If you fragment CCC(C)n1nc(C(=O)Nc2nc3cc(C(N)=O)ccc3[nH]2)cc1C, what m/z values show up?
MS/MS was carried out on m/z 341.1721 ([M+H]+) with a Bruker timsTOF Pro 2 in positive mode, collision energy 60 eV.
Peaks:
Major at m/z 109.0402 [C5H5N2O+].
Moderate at m/z 177.0778 [C8H9N4O+].
Minor at m/z 134.0720 [C7H8N3+].
Ion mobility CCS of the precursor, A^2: 193.0
